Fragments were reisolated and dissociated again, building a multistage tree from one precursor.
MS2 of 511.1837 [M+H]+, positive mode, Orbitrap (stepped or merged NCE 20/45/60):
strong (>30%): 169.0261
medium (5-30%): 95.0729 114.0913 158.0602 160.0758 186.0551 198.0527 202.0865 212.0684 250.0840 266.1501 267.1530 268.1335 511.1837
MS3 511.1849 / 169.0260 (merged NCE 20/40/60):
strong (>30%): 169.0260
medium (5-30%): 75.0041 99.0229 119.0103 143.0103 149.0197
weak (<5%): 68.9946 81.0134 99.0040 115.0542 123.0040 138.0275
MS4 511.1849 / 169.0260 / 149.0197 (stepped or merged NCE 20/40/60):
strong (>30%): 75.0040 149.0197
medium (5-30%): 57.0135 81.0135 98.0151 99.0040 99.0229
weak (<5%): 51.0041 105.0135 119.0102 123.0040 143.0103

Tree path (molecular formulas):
C28H26F3N2O4+, minus C19H22N2O4 gives C9H4F3+, minus FH gives C9H3F2+
- What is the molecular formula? C28H25F3N2O4
- SMILES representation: COc1ccc2nccc(C(=O)CCC3CCN(CC#Cc4cc(F)cc(F)c4F)CC3C(=O)O)c2c1
